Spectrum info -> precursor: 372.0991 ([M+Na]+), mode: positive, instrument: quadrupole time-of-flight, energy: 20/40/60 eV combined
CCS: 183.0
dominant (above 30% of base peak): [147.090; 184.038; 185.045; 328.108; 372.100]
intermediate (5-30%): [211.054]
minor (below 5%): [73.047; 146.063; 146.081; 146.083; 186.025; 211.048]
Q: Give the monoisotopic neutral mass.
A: 349.1096
Q: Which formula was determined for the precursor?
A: C16H19N3NaO4S+
Q: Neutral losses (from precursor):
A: CO2 (carbon dioxide) to 328.108
Q: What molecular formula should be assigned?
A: C16H19N3O4S
Q: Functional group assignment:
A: carboxylic acid, aniline nitrogen, sulfonamide, benzene ring, imidazole
Q: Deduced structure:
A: CC(C)Cn1cnc(S(=O)(=O)N2CCc3cccc(C(=O)O)c32)c1
Q: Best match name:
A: 1-{[1-(2-methylpropyl)-1H-imidazol-4-yl]sulfonyl}-2,3-dihydro-1H-indole-7-carboxylic acid
